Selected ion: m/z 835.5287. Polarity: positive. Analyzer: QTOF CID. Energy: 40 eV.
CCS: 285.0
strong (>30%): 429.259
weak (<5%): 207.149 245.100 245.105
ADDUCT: [2M+Na]+
NEUTRAL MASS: 406.2692
FORMULA: C20H34N6O3
SMILES: O=C(Nc1cnn(CCN2CCOCC2)c1)N1CCCC(CN2CCOCC2)C1
